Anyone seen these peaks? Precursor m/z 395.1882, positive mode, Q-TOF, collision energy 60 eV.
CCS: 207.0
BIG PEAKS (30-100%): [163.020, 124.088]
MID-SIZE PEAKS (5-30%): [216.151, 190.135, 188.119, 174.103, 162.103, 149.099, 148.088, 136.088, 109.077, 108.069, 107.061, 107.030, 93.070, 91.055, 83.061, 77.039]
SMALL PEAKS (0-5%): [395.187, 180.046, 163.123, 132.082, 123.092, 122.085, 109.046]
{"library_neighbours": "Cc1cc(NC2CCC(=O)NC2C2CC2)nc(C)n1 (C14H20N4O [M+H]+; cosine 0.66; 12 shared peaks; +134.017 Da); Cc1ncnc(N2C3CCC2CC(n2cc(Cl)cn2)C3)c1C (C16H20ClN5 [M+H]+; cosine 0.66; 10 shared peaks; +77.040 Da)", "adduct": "[M+H]+", "neutral_mass": "394.1805", "formula": "C22H23FN4O2", "smiles": "Cc1cc(N2C3CCC2CC(NC(=O)c2cc4cc(F)ccc4o2)C3)nc(C)n1"}
